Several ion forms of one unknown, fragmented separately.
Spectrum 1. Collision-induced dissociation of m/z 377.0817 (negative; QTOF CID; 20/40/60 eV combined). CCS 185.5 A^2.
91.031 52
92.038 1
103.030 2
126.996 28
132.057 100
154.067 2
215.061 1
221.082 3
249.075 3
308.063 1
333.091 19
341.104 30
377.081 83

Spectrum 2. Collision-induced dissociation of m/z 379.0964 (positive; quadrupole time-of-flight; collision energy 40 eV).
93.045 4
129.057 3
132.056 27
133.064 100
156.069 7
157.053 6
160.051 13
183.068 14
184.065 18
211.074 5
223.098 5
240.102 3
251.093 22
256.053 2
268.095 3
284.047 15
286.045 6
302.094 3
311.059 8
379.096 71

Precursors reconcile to 378.0890 from 377.0817 as [M-H]-, 378.0891 from 379.0964 as [M+H]+.
Question: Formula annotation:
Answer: C20H15ClN4O2
Question: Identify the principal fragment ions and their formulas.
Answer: from the [M-H]- precursor, 341.104 C20H13N4O2-; 333.091 C19H14ClN4-; 132.057 C7H6N3-; 126.996 C6H4ClO-
Question: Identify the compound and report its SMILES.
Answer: Cc1nnc2ccc(C(=O)Nc3ccccc3Oc3ccccc3Cl)cn12
